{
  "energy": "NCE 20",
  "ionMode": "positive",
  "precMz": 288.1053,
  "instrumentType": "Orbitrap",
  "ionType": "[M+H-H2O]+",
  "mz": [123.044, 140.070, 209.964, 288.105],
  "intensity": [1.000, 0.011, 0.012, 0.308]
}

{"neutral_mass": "305.1086", "formula": "C16H19NO3S", "fragments": "123.044 C7H7O2+", "rdbe": "8", "smiles": "Cc1cc(C(=O)NCC2(O)CCCc3sccc32)c(C)o1"}
